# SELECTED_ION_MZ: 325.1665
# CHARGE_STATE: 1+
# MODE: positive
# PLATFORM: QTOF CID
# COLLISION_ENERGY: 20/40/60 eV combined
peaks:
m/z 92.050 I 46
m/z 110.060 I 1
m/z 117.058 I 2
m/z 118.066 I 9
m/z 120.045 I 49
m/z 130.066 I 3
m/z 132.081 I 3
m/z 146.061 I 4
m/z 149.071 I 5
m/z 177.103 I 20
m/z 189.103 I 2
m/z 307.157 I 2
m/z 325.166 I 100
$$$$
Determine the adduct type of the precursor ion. [M+H]+
What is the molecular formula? C18H20N4O2
Propose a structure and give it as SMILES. Cc1cncc(C(=O)NCC2CC(=O)N(C)C2c2cccnc2)c1
